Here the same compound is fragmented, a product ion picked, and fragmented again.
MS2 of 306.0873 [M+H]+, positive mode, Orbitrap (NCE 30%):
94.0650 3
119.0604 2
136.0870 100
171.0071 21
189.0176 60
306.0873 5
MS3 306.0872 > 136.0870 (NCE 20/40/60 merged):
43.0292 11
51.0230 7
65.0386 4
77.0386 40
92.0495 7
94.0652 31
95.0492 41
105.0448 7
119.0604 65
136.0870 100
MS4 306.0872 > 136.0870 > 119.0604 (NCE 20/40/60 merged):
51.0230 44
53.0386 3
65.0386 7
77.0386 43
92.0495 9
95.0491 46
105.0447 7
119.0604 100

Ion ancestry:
C12H13ClN7O+ -(C5H3ClN4O)-> C7H10N3+ -(H3N)-> C7H7N2+
{"formula": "C12H12ClN7O", "class": "Diazines / Pyrazines", "smiles": "NC(=NC(=O)c1nc(Cl)c(N)nc1N)Nc1ccccc1"}
